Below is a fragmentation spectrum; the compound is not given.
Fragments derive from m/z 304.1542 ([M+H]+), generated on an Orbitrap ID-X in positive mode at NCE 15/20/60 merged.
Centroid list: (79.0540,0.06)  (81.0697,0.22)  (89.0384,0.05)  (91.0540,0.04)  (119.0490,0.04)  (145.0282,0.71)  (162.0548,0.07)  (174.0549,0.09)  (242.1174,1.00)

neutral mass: 303.1471
fragments: 242.1174 C15H16NO2+; 145.0282 C9H5O2+; 81.0697 C6H9+
formula: C17H21NO4
smiles: O=C(NCC1(OCCO)CCCC1)c1cc2ccccc2o1
